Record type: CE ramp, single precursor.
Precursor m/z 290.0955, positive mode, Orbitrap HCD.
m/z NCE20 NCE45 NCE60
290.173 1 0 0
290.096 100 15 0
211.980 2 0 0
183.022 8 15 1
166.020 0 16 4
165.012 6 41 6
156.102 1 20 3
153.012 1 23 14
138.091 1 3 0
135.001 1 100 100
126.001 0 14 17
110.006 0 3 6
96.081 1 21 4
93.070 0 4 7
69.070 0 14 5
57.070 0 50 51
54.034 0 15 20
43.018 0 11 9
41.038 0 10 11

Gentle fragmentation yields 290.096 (C14H16N3O2S+) as the main ion, while stronger fragmentation makes 135.001 (C6H3N2S+) the main ion.
1. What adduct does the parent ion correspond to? [M+H]+
2. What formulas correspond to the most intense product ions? 166.020 C7H6N2OS+, 165.012 C7H5N2OS+, 153.012 C6H5N2OS+, 135.001 C6H3N2S+, 96.081 C6H10N+, 57.070 C4H9+, 54.034 C3H4N+, 41.038 C3H5+
3. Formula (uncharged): C14H15N3O2S
4. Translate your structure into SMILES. CC(C)(C)c1cc(Cn2cnc3sccc3c2=O)no1
